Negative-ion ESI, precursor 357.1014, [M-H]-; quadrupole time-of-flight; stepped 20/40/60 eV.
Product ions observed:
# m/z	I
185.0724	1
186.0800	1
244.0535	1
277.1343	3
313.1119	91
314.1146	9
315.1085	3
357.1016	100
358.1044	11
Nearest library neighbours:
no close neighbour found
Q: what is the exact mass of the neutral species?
358.1084
Candidate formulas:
C11H21Cl2FN6O2 (-0.1 ppm), C19H19ClN2O3 (+0.7 ppm), C12H19ClN8OS (-1.2 ppm); 102 CHNOPSFCl formulas within 10 ppm
What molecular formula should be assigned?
C19H19ClN2O3
What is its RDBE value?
11
Structure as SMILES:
O=C(O)c1ccc(C(=O)N2CCN(Cc3ccccc3Cl)CC2)cc1
